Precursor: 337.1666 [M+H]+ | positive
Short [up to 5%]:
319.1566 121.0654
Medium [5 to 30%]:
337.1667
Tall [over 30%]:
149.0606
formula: C19H20N4O2
fragments: 149.0606 C9H9O2+
smiles: CCc1n[nH]c(-c2ccccc2NC(=O)c2ccc(C)c(OC)c2)n1
instrument: Bruker timsTOF Pro 2
collision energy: 20 eV
ccs: 185.4
